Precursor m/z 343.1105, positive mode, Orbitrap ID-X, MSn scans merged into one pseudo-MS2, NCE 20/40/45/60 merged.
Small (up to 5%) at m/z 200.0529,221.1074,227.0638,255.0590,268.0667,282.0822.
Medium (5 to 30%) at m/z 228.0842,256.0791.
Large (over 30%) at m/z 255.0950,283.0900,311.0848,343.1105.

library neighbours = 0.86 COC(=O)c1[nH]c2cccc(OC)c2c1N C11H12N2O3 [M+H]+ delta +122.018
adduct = [M+H]+
neutral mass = 342.1038
candidate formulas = C21H14F4 (+0.2 ppm), C18H18N2O3S (-1.7 ppm), C13H18F4N2O2S (+2.1 ppm), C12H23ClN2O5S (+4.7 ppm); 46 CHNOPSFCl formulas within 5 ppm
formula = C18H18N2O3S
smiles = c1cc(-c2c3c(nc4sc(C(=O)OC)c(N)c24)CCCC3)oc1C
